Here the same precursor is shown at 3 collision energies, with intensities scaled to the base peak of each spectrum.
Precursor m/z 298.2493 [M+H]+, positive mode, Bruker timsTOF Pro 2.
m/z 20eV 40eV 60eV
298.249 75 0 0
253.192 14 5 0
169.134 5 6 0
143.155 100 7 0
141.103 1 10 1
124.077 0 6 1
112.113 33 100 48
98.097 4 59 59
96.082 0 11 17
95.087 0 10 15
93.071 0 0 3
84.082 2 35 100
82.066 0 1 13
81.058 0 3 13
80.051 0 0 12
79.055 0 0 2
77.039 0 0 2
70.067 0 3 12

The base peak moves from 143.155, C8H19N2+, at the lowest energy to 84.082, C5H10N+, at the highest.
fragments	253.192 C14H25N2O2+; 143.155 C8H19N2+; 141.103 C7H13N2O+; 112.113 C7H14N+; 98.097 C6H12N+; 96.082 C6H10N+; 95.087 C7H11+; 84.082 C5H10N+
formula	C16H31N3O2
smiles	C1(CCO)CCCC1NC(=O)N(C)CC1(N(C)C)CCC1
name	3-{[1-(dimethylamino)cyclobutyl]methyl}-1-[2-(2-hydroxyethyl)cyclopentyl]-3-methylurea
